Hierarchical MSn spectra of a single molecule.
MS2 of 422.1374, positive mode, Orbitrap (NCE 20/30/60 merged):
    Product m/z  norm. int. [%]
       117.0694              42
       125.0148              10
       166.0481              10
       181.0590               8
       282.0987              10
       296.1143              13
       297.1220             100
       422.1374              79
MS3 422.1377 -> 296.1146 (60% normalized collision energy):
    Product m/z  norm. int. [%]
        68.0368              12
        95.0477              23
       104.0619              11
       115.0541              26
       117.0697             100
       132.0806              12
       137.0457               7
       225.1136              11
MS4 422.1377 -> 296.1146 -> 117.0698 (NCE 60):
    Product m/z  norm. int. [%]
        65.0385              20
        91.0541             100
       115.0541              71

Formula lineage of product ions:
C22H21ClN5O2+ -(C7H7Cl)-> C15H14N5O2+ -(C6H5N5O2)-> C9H9+
Which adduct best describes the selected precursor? [M+H]+
Neutral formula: C22H20ClN5O2
Suggested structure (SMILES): Cn1c(=O)[nH]c(=O)c2c1nc(N1CCc3ccccc3C1)n2Cc1ccccc1Cl
